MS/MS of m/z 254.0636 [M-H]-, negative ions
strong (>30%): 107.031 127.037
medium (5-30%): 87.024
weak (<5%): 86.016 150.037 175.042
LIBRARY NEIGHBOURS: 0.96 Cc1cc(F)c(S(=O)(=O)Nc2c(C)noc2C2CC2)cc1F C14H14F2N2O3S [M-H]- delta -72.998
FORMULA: C12H11F2NO3
FRAGMENTS: 127.037 C7H5F2-, 107.031 C7H4F-, 87.024 C7H3-
SMILES: Cc1cc(F)c(C(=O)NC2(C(=O)O)CC2)cc1F
INSTRUMENT: Bruker timsTOF Pro 2
COLLISION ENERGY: 40 eV
CCS: 158.9
